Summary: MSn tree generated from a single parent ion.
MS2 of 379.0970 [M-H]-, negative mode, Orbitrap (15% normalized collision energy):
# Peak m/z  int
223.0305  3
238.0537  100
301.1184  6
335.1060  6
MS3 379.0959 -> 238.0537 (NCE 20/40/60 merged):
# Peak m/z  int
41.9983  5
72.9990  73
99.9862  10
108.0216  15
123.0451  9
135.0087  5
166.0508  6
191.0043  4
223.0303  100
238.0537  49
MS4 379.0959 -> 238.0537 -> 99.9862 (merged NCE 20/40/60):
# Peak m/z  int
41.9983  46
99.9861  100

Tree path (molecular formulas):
C17H19N2O6S- -(C6H7NO3)-> C11H12NO3S- -(C8H10O2)-> C3H2NOS-
1. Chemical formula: C17H20N2O6S
2. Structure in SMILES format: COc1cccc(OC)c1C(=O)NC1C(=O)N2C1SC(C)(C)C2C(=O)O
3. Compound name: methicillin
